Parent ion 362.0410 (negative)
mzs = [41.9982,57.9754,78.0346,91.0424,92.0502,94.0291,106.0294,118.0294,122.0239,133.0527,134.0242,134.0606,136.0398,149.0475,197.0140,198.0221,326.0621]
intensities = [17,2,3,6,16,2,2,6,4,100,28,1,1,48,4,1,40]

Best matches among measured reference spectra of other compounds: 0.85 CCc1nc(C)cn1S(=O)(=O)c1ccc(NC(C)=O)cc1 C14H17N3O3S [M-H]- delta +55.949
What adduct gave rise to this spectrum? [M+Cl]-
Formulas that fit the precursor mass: C13H17N3O3S2 (+1.4 ppm), C9H13F3N5O3P (+2.4 ppm), C8H9F4N7O3 (+4.0 ppm), C12H22ClNO3S2 (-4.2 ppm); 39 CHNOPSFCl formulas within 5 ppm
Give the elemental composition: C13H17N3O3S2
Formula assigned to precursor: C13H17ClN3O3S2-
What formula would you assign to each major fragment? 118.0294 C7H4NO-, 92.0502 C6H6N-, 91.0424 C6H5N-, 41.9982 CNO-
Key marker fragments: 41.9982 = cyanate
What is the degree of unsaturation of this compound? 7
Structural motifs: amide, sulfonamide, thioether, benzene ring
Structure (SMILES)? CCSC1=NCCN1S(=O)(=O)c1ccc(NC(C)=O)cc1
Which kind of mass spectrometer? Orbitrap ID-X, MSn scans merged into one pseudo-MS2
CE: merged NCE 15/20/40/60
